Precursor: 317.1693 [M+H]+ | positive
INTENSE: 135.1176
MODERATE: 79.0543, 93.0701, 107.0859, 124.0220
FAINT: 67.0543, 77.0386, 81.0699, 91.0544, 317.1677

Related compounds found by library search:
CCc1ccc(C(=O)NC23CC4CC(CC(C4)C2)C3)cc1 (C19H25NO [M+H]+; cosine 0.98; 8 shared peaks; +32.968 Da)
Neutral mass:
316.1609
Elemental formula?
C18H24N2OS
Propose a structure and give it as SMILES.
c1(CSCC(=O)NC23CC4CC(CC(C4)C2)C3)cccnc1
Instrument:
Bruker timsTOF Pro 2
Collision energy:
40 eV
Collision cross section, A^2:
182.7
